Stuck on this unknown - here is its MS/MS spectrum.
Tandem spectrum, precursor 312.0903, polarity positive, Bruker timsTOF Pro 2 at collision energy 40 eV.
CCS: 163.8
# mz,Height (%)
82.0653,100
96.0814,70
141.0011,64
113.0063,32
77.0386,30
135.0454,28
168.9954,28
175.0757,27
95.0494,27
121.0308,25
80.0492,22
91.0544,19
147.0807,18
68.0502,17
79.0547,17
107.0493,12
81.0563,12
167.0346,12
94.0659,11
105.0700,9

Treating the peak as [M+H]+ leaves a neutral of 312.0903 - 1.0073 = 311.0830 Da.
Mass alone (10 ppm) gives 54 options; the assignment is C14H17NO5S, error +0.9 ppm, RDBE 7.
So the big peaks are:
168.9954 C7H5O3S+, loss of C7H13NO2
141.0011 C6H5O2S+, loss of C8H13NO3
135.0454 C8H7O2+, loss of C6H11NO3S; methylenedioxybenzyl or methoxybenzoyl
96.0814 C6H10N+, loss of C8H8O5S
95.0494 C6H7O+, loss of C8H11NO4S
91.0544 C7H7+, loss of C7H11NO5S
82.0653 C5H8N+, loss of C9H10O5S
80.0492 C5H6N+, loss of C9H12O5S
77.0386 C6H5+, loss of C8H13NO5S; phenyl
The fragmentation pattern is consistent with c1(S(=O)(=O)N(CC=C)C2CC2)ccc(C(=O)O)cc1OC, formula C14H17NO5S.
